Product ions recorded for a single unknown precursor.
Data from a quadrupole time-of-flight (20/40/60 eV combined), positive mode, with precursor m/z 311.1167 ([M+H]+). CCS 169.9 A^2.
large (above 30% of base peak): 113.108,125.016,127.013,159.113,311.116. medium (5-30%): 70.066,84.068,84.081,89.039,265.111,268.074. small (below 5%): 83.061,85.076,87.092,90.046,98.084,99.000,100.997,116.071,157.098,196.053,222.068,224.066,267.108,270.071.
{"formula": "C15H19ClN2O3", "name": "2-{4-[2-(2-chlorophenyl)acetyl]piperazin-1-yl}propanoic acid", "smiles": "CC(C(=O)O)N1CCN(C(=O)Cc2ccccc2Cl)CC1"}
